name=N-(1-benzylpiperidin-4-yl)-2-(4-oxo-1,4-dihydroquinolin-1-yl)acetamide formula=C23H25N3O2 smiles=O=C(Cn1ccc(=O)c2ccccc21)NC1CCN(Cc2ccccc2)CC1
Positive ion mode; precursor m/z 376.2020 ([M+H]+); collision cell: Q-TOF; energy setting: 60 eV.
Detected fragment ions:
m/z 91.055 (100) [C7H7+]
m/z 130.066 (7) [C9H8N+]
m/z 146.061 (12) [C9H8NO+]
m/z 158.060 (7) [C10H8NO+]
m/z 159.068 (6) [C10H9NO+]
m/z 160.076 (2) [C10H10NO+]
m/z 186.057 (2) [C11H8NO2+]
m/z 203.083 (3) [C11H11N2O2+]
CCS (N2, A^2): 186.7
